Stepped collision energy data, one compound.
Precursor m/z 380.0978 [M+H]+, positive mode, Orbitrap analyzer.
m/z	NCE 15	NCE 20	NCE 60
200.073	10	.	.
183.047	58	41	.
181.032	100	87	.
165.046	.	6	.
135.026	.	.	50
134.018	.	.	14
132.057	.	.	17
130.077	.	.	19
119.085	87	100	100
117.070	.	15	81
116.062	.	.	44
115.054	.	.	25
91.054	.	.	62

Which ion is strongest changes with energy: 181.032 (C9H9O2S+) at the low end, 119.085 (C9H11+) at the high end.
{"fragments": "200.073 C9H14NO2S+; 183.047 C9H11O2S+; 181.032 C9H9O2S+; 135.026 C8H7S+; 134.018 C8H6S+; 119.085 C9H11+; 117.070 C9H9+; 116.062 C9H8+", "formula": "C18H21NO4S2", "smiles": "Cc1ccc(CCS(=O)(=O)NC2CS(=O)(=O)Cc3ccccc32)cc1"}
